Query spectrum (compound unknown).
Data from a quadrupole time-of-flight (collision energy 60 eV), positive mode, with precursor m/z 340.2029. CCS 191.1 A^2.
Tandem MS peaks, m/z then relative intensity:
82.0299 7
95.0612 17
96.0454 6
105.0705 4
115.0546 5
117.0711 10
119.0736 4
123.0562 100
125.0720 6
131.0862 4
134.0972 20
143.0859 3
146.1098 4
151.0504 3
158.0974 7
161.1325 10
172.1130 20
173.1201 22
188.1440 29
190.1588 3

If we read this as [M+H]+, the neutral should be 340.2029 - 1.0073 = 339.1956 Da.
29 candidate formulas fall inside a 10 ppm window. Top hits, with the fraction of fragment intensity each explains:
C17H26FN3O3 -0.6 ppm, 100%
C20H25N3O2 +2.8 ppm, 100%
C17H29N3O2S -7.1 ppm, 100%
C13H22FN9O +7.3 ppm, 100%
Parsimony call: C20H25N3O2 (+2.8 ppm, RDBE 10) beats C17H26FN3O3, which covers the fragments equally but needs more heteroatom kinds.
Peak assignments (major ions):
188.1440 C13H18N+, loss of C7H8N2O2
173.1201 C12H15N+, loss of C8H11N2O2
172.1130 C12H14N+, loss of C8H12N2O2
134.0972 C9H12N+, loss of C11H14N2O2
123.0562 C6H7N2O+, loss of C14H19NO
For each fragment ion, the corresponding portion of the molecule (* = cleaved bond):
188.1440 *N1CCc2ccc(C(C)(C)C)cc2C1
134.0972 *c1ccc2c(c1)CN(*)CC2
123.0562 *c1nc(C)c(C)[nH]c1=O
This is 3-(7-tert-butyl-1,2,3,4-tetrahydroisoquinoline-2-carbonyl)-5,6-dimethyl-1,2-dihydropyrazin-2-one (C20H25N3O2): c1cc2c(cc1C(C)(C)C)CN(C(=O)c1nc(C)c(C)[nH]c1=O)CC2
